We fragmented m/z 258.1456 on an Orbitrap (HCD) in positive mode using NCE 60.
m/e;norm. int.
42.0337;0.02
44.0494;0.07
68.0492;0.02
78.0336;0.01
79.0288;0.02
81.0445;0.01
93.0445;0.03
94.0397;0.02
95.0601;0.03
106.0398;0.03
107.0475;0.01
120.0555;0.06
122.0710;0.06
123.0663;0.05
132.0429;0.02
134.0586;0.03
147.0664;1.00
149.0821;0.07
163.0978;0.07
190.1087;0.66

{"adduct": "[M+H]+", "formula": "C12H15N7", "smiles": "Cc1nc(NCCn2cccn2)c2cnn(C)c2n1"}
